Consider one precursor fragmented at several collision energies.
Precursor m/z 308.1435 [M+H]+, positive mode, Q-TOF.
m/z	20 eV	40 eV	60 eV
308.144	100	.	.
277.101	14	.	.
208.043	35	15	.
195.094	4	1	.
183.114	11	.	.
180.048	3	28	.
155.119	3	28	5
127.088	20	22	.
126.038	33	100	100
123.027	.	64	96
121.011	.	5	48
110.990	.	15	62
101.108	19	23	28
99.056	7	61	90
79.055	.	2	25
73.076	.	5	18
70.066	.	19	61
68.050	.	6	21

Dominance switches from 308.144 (C15H22N3O2S+) to 126.038 (C6H8NS+) across the collision energy range.
From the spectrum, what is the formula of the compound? C15H21N3O2S
Structure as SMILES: CN(C(=O)C1CC(=O)N(C)C1c1cccs1)C1CCNC1
Best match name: N,1-dimethyl-5-oxo-N-(pyrrolidin-3-yl)-2-(thiophen-2-yl)pyrrolidine-3-carboxamide
